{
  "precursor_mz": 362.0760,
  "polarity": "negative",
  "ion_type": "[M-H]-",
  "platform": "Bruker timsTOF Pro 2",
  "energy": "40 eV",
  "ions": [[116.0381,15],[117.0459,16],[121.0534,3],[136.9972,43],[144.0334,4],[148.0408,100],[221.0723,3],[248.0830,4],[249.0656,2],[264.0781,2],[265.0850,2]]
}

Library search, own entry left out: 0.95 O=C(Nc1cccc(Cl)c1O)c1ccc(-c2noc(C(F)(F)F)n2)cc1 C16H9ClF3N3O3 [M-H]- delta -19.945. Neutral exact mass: 363.0831. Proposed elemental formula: C17H12F3N3O3. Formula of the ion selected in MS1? C17H11F3N3O3-. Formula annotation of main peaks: 248.0830 C15H10N3O-; 148.0408 C8H6NO2-; 144.0334 C8H4N2O-; 136.9972 C3F3N2O-; 117.0459 C7H5N2-; 116.0381 C7H4N2-. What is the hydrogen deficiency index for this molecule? 12. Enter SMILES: Cc1ccc(O)c(NC(=O)c2ccc(-c3noc(C(F)(F)F)n3)cc2)c1.
